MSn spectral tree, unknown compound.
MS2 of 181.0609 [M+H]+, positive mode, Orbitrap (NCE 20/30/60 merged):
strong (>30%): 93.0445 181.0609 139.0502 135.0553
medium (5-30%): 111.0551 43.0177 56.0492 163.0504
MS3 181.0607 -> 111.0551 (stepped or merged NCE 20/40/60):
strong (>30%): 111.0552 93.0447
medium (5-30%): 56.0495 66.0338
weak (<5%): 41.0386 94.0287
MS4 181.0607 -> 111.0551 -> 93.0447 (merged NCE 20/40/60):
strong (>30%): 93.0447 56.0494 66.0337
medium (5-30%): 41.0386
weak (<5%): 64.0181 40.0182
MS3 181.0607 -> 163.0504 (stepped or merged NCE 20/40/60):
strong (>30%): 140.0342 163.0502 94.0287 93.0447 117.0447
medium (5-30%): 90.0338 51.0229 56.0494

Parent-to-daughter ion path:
C8H9N2O3+ -(C3H2O2)-> C5H7N2O+ -(H2O)-> C5H5N2+
C8H9N2O3+ -(H2O)-> C8H7N2O2+
{"formula": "C8H8N2O3", "name": "6-Acetamidopicolinic acid", "smiles": "CC(=O)Nc1cccc(C(=O)O)n1"}
